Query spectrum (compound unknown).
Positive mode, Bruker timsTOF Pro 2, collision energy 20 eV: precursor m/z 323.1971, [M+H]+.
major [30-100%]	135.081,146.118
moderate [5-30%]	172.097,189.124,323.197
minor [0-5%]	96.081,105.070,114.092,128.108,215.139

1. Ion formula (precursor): C17H27N2O4+
2. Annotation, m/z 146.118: C7H16NO2+
3. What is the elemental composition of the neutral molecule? C17H26N2O4
4. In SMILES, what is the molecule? COc1ccc(C(C)NC(=O)N2CC(OC)CC2(C)CO)cc1
